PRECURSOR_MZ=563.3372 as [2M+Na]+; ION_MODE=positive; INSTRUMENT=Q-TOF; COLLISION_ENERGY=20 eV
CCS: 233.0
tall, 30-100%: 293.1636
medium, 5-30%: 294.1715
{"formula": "C17H22N2O", "precursor_ion": "C34H44N4NaO2+"}
